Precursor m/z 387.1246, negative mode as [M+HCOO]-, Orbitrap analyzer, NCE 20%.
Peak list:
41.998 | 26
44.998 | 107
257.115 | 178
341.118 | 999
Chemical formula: C16H18N6OS
Which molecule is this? N-(2-((6-(3,5-dimethyl-1H-pyrazol-1-yl)pyridazin-3-yl)amino)ethyl)thiophene-2-carboxamide
Structure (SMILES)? Cc1cc(C)n(-c2ccc(NCCNC(=O)c3cccs3)nn2)n1
